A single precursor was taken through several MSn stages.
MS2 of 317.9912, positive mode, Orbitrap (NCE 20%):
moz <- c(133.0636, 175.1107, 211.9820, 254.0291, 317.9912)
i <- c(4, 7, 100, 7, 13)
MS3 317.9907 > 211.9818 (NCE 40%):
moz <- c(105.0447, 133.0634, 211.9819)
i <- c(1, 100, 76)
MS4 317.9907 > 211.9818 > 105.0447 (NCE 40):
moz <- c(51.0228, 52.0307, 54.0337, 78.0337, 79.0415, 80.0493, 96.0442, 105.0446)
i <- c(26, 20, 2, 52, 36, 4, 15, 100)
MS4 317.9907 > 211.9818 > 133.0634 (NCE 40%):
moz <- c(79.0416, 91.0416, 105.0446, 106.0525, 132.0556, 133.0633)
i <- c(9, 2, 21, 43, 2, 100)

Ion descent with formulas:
C10H13BrN3O2S+ -(C3H6O2S)-> C7H7BrN3+ -(Br)-> C7H7N3+
Q: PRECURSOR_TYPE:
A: [M+H]+
Q: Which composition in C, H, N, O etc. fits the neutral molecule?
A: C10H12BrN3O2S
Q: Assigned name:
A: 6-bromo-1-(isopropylsulfonyl)-1H-benzimidazol-2-amine
Q: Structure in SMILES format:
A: CC(C)S(=O)(=O)n1c(N)nc2ccc(Br)cc21
